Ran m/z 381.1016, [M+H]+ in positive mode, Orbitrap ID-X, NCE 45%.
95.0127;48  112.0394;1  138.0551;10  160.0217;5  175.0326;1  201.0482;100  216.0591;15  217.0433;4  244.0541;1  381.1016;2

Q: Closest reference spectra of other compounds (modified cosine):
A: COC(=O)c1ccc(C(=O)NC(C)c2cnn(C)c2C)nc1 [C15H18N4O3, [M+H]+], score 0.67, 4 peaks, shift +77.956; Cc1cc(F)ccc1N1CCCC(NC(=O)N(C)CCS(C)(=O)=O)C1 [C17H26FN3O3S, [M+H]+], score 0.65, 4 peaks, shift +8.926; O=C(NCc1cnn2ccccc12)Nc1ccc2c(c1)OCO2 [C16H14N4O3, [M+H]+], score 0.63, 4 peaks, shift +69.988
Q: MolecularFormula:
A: C19H16N4O3S
Q: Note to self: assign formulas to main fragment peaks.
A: 216.0591 C11H10N3S+, 160.0217 C9H6NS+, 138.0551 C7H8NO2+, 95.0127 C5H3O2+
Q: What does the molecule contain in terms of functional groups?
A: amide, benzene ring, furan, thiazole
Q: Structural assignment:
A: Cc1nc(-c2ccc(-c3noc(C(C)NC(=O)c4ccco4)n3)cc2)cs1
Q: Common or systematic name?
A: N-(1-{3-[4-(2-METHYL-1,3-THIAZOL-4-YL)PHENYL]-1,2,4-OXADIAZOL-5-YL}ETHYL)FURAN-2-CARBOXAMIDE
